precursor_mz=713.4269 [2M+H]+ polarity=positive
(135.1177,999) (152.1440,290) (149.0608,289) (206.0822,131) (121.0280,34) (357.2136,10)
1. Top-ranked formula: C21H28N2O3
2. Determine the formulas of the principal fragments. 152.1440 C10H18N+; 149.0608 C9H9O2+; 135.1177 C10H15+
3. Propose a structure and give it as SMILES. CCOc1ccc(C(=O)NCC(=O)NC23CC4CC(CC(C4)C2)C3)cc1
4. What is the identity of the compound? N-(adamantan-1-yl)-2-[(4-ethoxyphenyl)formamido]acetamide
5. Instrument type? Bruker timsTOF Pro 2
6. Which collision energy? 60 eV
7. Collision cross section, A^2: 281.0
